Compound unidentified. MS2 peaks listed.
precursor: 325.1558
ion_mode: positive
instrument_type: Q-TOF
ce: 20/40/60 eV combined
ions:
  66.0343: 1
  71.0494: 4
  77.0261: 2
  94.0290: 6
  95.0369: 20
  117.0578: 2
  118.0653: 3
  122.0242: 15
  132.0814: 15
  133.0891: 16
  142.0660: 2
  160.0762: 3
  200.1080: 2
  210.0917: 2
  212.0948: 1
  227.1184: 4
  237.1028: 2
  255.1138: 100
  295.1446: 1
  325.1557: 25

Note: [M+H]+ assumed; M = 325.1558 - 1.0073 = 324.1485 Da.
A 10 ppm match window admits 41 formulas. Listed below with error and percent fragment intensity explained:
C19H20N2O3 +3.5 ppm, 100%
C14H21ClN6O +6.1 ppm, 97%
C13H21N6O2P +6.7 ppm, 100%
C12H17FN8O2 +8.2 ppm, 100%
Coverage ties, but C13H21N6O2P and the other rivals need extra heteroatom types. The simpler C19H20N2O3 is right (+3.5 ppm; RDBE 11).
Product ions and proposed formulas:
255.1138 C15H15N2O2+, loss of C4H6O
133.0891 C9H11N+, loss of C10H10NO3
132.0814 C9H10N+, loss of C10H11NO3
122.0242 C6H4NO2+, loss of C13H17NO
95.0369 C5H5NO+, loss of C14H16NO2
Product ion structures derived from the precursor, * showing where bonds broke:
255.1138 *Oc1cc(C(=O)N2CCc3c(C)cccc32)ccn1
133.0891 *N1CCc2c(C)cccc21
132.0814 *N1CCc2c(C)cccc21
122.0242 *Oc1cc(C(*)=O)ccn1
Which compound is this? 4-methyl-1-[2-(oxolan-3-yloxy)pyridine-4-carbonyl]-2,3-dihydro-1H-indole, C19H20N2O3, SMILES Cc1cccc2c1CCN2C(=O)c1ccnc(OC2CCOC2)c1.
